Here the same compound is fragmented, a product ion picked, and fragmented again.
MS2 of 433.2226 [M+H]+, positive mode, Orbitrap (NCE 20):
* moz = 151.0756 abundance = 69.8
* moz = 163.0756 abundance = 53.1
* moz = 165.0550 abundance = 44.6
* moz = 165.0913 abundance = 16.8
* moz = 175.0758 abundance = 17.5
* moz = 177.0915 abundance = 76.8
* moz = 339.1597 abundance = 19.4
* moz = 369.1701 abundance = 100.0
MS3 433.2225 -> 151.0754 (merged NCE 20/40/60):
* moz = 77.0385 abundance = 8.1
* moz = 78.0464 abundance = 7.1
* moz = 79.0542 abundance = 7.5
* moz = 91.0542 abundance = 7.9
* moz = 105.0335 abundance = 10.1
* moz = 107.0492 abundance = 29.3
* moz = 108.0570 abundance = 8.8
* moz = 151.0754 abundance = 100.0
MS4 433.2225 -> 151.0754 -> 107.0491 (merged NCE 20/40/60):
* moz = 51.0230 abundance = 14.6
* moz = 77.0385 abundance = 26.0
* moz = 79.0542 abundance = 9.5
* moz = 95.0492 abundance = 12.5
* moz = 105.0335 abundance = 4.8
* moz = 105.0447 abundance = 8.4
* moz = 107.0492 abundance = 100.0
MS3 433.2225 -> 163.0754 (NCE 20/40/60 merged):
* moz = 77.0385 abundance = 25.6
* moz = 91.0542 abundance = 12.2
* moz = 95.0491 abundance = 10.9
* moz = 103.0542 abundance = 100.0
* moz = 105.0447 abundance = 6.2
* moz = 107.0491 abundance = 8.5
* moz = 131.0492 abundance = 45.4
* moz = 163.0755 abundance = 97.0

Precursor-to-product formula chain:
C24H33O7+ -(C15H22O5)-> C9H11O2+ -(C2H4O)-> C7H7O+
C24H33O7+ -(C14H22O5)-> C10H11O2+
formula: C24H32O7
np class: Shikimates and Phenylpropanoids; Lignans
smiles: COCC(Cc1ccc(OC)c(OC)c1)C(COC)Cc1cc(OC)c2c(c1)OCO2
name: Niranthin
